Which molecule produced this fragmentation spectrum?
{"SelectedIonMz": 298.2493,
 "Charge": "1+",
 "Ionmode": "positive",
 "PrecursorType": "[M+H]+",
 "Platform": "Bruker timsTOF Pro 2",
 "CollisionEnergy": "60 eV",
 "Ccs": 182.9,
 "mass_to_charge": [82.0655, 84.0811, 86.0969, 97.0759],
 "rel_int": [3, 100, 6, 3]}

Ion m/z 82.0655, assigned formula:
C5H8N+
What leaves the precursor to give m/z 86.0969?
C11H20N2O2
Predicted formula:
C16H31N3O2
IHD?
3
What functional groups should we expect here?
amide; alcohol; tertiary amine; piperazine
Structure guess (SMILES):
CN(CC(=O)N1CCN(CC(O)C(C)(C)C)CC1)C1CC1
